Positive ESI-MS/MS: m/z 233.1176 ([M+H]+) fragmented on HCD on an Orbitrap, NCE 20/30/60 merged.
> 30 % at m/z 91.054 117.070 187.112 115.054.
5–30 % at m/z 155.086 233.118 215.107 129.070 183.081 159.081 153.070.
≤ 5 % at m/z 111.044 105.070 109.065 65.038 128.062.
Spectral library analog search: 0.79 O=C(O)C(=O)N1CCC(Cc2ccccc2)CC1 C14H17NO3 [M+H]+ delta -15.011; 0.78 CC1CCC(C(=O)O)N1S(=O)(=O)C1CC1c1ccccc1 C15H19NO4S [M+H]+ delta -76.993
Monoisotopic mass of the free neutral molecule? 232.1099
Which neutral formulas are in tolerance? C14H16O3 (+1.6 ppm), C12H18F2S (+2.6 ppm), C11H17FO4 (-3.3 ppm); 4 CHNOPSFCl formulas within 5 ppm
Neutral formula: C14H16O3
Can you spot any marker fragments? 91.054 = benzyl/tropylium
What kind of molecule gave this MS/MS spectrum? Phenylpropanoids and polyketides > Kavalactones
Biosynthetic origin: Shikimates and Phenylpropanoids; Styrylpyrones
Structure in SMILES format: COC1=CC(=O)OC(CCc2ccccc2)C1
What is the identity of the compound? Dihydrokavain
Common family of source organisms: Piperaceae
